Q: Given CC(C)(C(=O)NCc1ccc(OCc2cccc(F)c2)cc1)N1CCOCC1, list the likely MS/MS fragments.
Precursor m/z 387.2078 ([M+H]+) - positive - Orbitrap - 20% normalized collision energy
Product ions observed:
peaks = {109.045: 0.06, 128.107: 1.00, 215.087: 0.26, 387.208: 0.37}
